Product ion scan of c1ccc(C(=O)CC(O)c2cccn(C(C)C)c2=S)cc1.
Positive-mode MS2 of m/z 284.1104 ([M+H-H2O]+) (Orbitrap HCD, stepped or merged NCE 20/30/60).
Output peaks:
53.038 0.03
77.038 0.05 [C6H5+]
95.049 0.29
105.033 1.00 [C7H5O+]
208.076 0.04
224.053 0.03 [C14H10NS+]
242.063 0.16 [C14H12NOS+]
251.130 0.03
284.110 0.40 [C17H18NOS+]
